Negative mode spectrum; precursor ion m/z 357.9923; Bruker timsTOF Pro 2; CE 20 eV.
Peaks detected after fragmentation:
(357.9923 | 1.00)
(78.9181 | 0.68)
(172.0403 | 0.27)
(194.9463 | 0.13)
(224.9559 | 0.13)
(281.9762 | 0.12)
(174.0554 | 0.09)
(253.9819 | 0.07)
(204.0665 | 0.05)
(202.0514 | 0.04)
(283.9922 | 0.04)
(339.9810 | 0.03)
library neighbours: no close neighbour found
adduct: [M-H]-
neutral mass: 359.0004
formula: C13H14BrNO6
precursor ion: C13H13BrNO6-
fragments: 281.9762 C11H9BrNO3-; 194.9463 C8H4BrO-; 174.0554 C10H8NO2-; 172.0403 C10H6NO2-; 78.9181 Br-
diagnostic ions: 78.9181 = bromide
smiles: COCCN(CC(=O)O)C(=O)c1cc(Br)c2c(c1)OCO2
